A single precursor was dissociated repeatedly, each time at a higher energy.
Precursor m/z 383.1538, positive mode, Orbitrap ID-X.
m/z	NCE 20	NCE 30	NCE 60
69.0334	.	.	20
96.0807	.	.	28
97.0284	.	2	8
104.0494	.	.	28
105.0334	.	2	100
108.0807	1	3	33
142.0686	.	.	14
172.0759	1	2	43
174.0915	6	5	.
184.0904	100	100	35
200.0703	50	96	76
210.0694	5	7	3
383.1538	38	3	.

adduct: [M+H]+
fragments: 200.0703 C12H10NO2+; 184.0904 C8H14N3S+; 172.0759 C11H10NO+
formula: C20H22N4O2S
name: 2-(5-methyl-2-phenyl-1,3-oxazol-4-yl)-N-[5-(piperidin-4-yl)-1,3-thiazol-2-yl]acetamide
smiles: C1(c2cnc(NC(=O)Cc3nc(-c4ccccc4)oc3C)s2)CCNCC1
